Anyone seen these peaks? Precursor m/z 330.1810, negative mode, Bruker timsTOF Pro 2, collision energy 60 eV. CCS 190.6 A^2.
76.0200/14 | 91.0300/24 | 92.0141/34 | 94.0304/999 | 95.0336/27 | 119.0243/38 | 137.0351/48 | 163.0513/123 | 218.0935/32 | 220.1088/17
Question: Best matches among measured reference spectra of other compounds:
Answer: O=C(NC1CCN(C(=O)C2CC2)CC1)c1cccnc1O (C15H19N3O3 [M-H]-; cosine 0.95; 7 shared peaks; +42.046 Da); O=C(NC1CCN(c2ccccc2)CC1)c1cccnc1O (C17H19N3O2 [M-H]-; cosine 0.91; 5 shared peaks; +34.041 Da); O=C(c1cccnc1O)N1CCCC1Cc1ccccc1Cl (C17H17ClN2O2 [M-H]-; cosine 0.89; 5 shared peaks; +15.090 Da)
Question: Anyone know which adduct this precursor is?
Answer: [M-H]-
Question: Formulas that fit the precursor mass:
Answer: C15H29ClF3NO (-2.1 ppm), C16H27F2N3S (-3.3 ppm), C18H25N3O3 (-4.0 ppm); 24 CHNOPSFCl formulas within 10 ppm
Question: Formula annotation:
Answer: C18H25N3O3
Question: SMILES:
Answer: O=C(NC1CCN(C(=O)C2CCCCC2)CC1)c1cccnc1O
